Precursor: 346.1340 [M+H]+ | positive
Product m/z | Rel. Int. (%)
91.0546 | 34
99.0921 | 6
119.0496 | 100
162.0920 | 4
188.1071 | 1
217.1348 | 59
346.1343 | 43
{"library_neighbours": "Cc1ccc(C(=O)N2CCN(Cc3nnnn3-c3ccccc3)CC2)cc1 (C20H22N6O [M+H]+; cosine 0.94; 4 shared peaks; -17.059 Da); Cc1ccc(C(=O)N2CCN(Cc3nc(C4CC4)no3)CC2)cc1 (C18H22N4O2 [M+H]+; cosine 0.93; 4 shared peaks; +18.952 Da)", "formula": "C16H19N5O2S", "precursor_ion": "C16H20N5O2S+", "groups": "amide, tertiary amine, benzene ring, piperazine", "smiles": "Cc1ccc(C(=O)N2CCN(CC(=O)Nc3nncs3)CC2)cc1", "instrument": "Bruker timsTOF Pro 2", "collision_energy": "stepped 20/40/60 eV", "ccs": "184.9"}
